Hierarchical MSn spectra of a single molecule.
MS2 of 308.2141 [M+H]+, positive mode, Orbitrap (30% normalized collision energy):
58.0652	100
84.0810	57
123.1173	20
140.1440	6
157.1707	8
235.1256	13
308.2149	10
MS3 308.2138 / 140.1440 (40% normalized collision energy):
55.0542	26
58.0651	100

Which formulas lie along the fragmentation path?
C17H27FN3O+, minus C8H9FN2O gives C9H18N+
Formula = C17H26FN3O
Smiles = CC1(C)CC(NC(=O)NCc2cccc(F)c2)CC(C)(C)N1
